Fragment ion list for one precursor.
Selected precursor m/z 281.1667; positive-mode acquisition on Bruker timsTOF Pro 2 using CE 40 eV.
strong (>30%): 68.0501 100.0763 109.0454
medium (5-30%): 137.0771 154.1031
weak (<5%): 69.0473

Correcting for [M+H]+, the parent compound comes out at 281.1667 - 1.0073 = 280.1594 Da.
13 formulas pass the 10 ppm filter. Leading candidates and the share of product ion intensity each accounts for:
C12H22F2N2O3 -1.5 ppm, 76%
C15H21FN2O2 +2.6 ppm, 99%
C18H20N2O +6.6 ppm, 76%
C8H18F2N8O +8.1 ppm, 81%
The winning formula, C15H21FN2O2, shows a +2.6 ppm deviation and RDBE 6.
Subformula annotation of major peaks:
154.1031 C9H13FN+, loss of C6H9NO2
137.0771 C9H10F+, loss of C6H12N2O2
109.0454 C7H6F+, loss of C8H16N2O2; fluorobenzyl
100.0763 C5H10NO+, loss of C10H12FNO
68.0501 C4H6N+, loss of C11H16FNO2
Substructure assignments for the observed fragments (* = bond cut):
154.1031 *NCCCc1cccc(F)c1
137.0771 *CCCc1cccc(F)c1
109.0454 *Cc1cccc(F)c1
100.0763 *C1CC(OC)CN1
What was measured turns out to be COC1CNC(C(=O)NCCCc2cccc(F)c2)C1, i.e. C15H21FN2O2.
